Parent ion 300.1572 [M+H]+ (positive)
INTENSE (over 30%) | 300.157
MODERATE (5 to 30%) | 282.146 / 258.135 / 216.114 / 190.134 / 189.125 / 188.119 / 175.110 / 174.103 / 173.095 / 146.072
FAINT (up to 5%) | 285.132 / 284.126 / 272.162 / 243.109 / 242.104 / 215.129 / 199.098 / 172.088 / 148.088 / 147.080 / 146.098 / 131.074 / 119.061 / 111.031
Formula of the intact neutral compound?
C14H17N7O
MS2 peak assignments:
190.134 C11H16N3+; 188.119 C11H14N3+; 174.103 C10H12N3+
Connectivity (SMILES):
Cc1nn(C)c2nc(C(C)C)cc(C(=O)Nc3nnc[nH]3)c12
What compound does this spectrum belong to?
1,3-dimethyl-6-(propan-2-yl)-N-(4H-1,2,4-triazol-3-yl)-1H-pyrazolo[3,4-b]pyridine-4-carboxamide
MS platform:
Bruker timsTOF Pro 2
Collision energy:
20/40/60 eV combined
CCS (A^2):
173.7
